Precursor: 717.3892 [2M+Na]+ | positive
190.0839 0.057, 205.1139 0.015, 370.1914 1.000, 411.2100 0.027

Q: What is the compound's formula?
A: C19H26FN3O2
Q: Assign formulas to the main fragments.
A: 190.0839 C9H13NNaO2+
Q: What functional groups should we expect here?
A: amide, aniline nitrogen, benzene ring, piperidine, pyrrolidine, aryl fluoride
Q: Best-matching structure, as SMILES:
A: CC(=O)N1CCCCC1CC(=O)Nc1c(F)cccc1N1CCCC1
Q: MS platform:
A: Bruker timsTOF Pro 2
Q: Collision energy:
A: 20/40/60 eV combined
Q: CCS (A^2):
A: 261.1
